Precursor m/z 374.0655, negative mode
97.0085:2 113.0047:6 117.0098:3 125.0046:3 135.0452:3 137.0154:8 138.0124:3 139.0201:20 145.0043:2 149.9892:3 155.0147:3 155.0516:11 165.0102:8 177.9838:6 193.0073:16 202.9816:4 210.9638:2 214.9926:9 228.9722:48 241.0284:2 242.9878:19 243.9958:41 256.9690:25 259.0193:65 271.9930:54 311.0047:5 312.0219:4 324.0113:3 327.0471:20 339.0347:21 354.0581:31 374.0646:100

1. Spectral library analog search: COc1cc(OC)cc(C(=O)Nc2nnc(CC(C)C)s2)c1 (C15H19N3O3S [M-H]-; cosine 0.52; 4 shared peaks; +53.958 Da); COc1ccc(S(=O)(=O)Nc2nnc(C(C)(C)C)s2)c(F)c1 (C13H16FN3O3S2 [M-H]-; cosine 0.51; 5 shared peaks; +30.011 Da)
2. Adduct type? [M-H]-
3. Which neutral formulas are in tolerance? C22H14FNO2S (-0.4 ppm), C14H18FN3O4S2 (+1.3 ppm), C9H11ClF5N9 (-4.9 ppm), C10H16ClF2N5O6 (-7.8 ppm), C9H16F3N7O2S2 (-8.3 ppm); 138 CHNOPSFCl formulas within 10 ppm
4. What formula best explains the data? C14H18FN3O4S2
5. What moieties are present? methoxy, sulfonamide, benzene ring, aryl fluoride
6. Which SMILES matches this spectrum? COc1cc(F)c(S(=O)(=O)Nc2nnc(CC(C)C)s2)cc1OC
7. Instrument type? Bruker timsTOF Pro 2
8. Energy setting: 20/40/60 eV combined
9. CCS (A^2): 185.4
